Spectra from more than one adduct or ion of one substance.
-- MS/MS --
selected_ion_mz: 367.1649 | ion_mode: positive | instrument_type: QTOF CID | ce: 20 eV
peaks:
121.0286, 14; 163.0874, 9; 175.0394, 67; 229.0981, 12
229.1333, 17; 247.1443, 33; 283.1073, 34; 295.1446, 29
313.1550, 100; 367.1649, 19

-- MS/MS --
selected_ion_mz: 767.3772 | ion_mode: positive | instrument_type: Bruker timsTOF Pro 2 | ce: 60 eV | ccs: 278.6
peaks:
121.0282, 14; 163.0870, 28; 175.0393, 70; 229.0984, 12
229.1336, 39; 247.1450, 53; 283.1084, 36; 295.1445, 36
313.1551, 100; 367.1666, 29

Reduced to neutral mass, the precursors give 383.1842 from 367.1649 as [M+H-NH3]+, 383.1850 from 767.3772 as [2M+H]+.
formula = C21H25N3O4
fragments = from the [M+H-NH3]+ precursor, 313.1550 C18H21N2O3+, 295.1446 C18H19N2O2+, 283.1073 C16H15N2O3+, 247.1443 C14H19N2O2+, 175.0394 C10H7O3+
smiles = NC(=O)c1ccccc1OCCC(=O)Nc1ccc(NC2CCOCC2)cc1
